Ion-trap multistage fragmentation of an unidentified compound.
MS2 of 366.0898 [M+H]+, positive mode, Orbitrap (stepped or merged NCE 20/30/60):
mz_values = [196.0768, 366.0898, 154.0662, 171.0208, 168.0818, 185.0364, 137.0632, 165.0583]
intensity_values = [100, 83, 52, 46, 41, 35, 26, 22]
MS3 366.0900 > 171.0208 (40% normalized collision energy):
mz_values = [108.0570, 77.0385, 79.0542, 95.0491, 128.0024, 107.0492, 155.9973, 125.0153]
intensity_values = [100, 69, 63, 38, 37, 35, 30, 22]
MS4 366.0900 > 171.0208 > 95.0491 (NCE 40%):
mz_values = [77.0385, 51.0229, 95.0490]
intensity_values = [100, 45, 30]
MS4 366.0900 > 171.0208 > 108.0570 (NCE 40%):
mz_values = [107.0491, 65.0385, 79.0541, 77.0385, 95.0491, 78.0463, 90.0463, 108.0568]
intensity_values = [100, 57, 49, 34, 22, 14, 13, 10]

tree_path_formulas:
C18H18ClFNO4+ -(C10H10FNO2)-> C8H8ClO2+ -(C2HClO)-> C6H7O+
C18H18ClFNO4+ -(C10H10FNO2)-> C8H8ClO2+ -(CClO)-> C7H8O+
{"formula": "C18H17ClFNO4", "smiles": "COc1ccc(N2Cc3cc(Cl)cc(OC)c3OC(C)C2=O)cc1F"}
